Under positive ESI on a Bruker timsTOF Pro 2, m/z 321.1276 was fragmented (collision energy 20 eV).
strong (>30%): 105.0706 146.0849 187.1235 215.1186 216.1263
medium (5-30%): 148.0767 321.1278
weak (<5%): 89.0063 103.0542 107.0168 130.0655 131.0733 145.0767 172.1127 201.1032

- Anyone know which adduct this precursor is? [M+H]+
- Uncharged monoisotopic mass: 320.1195
- Which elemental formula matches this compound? C16H20N2O3S
- Functional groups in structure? sulfone; benzene ring
- Can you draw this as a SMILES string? Cc1ccccc1Cc1noc(C(C)(C)S(=O)(=O)C2CC2)n1
